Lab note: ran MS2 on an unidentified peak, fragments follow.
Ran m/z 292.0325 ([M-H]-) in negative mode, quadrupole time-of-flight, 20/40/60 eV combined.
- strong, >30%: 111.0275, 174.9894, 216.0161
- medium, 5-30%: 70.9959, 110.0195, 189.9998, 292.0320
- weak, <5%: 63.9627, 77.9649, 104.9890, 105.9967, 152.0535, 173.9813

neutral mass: 293.0392
precursor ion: C10H14NO5S2-
fragments: 216.0161 C8H10NO2S2-; 174.9894 C6H7O2S2-; 111.0275 C6H7S-
formula: C10H15NO5S2
smiles: c1(S(=O)(=O)NC(COC)C(=O)O)sc(C)cc1C
